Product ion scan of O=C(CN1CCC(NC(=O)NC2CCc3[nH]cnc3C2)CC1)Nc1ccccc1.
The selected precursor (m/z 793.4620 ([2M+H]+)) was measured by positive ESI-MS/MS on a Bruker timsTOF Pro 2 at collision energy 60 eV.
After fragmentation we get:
above 30% of base peak:
138.1034; 260.1397
5-30%:
139.0871; 217.1338; 234.1610
below 5%:
94.0660; 96.0834; 164.0840
